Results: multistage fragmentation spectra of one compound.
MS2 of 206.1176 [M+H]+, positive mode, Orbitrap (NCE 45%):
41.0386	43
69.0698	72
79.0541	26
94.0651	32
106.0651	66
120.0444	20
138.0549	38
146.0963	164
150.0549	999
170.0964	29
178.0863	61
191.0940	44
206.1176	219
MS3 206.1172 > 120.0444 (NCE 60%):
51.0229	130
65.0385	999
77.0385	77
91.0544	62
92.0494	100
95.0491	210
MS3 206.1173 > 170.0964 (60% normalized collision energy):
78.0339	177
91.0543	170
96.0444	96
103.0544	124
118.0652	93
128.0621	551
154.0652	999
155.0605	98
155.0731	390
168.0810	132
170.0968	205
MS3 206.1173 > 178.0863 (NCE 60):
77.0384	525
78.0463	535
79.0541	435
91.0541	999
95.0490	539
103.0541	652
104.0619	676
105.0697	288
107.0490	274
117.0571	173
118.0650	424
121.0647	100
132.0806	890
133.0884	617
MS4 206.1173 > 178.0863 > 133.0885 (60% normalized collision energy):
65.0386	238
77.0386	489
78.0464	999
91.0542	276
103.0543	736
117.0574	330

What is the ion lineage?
C12H16NO2+ -(C5H10O)-> C7H6NO+
C12H16NO2+ -(H4O2)-> C12H12N+
C12H16NO2+ -(C2H4)-> C10H12NO2+ -(CHO2)-> C9H11N+
FORMULA	C12H15NO2
SMILES	O=C(O)c1ccc(N2CCCCC2)cc1
